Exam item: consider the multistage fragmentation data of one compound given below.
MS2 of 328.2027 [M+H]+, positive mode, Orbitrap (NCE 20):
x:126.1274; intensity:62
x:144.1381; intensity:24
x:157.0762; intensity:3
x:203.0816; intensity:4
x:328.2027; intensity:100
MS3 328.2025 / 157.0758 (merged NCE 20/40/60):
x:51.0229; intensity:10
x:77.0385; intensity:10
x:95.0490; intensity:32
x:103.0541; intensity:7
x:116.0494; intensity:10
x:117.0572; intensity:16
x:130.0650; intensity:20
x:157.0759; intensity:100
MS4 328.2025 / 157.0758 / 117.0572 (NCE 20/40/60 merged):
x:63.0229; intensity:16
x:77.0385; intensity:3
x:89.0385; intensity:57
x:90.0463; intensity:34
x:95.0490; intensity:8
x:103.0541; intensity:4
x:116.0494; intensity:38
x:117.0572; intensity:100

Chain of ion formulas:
C19H26N3O2+, minus C9H17NO2 gives C10H9N2+, minus C2H2N gives C8H7N+
Formula	C19H25N3O2
Smiles	CCC1(CO)CCN(C(=O)Cc2ccn(-c3ccccc3)n2)CC1
